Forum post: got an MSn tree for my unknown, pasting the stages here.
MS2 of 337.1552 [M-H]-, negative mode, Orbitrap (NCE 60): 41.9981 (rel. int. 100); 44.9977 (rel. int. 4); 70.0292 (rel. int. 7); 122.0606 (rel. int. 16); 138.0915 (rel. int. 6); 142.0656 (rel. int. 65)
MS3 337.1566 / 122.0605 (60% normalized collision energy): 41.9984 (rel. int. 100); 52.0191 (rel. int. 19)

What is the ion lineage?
C20H21N2O3-, minus C13H13NO2 gives C7H8NO-
- Empirical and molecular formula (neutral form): C20H22N2O3
- In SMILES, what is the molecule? O=C(O)C12CCC(C(=O)NCCc3cnc4ccccc4c3)(CC1)C2
